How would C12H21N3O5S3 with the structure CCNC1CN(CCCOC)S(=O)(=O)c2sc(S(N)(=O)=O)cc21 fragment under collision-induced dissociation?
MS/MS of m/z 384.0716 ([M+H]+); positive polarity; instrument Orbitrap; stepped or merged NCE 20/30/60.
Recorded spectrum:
strong (>30%): 46.0651 [C2H8N+] 136.0216 [C7H6NS+] 137.0294 [C7H7NS+] 217.0102 [C7H9N2O2S2+] 280.9721 [C7H9N2O4S3+] 163.0451 195.0713 135.0138 [C7H5NS+]
medium (5-30%): 278.9566 [C7H7N2O4S3+] 258.0253 [C10H12NO3S2+] 306.9876 [C9H11N2O4S3+] 275.0519 [C10H15N2O3S2+]
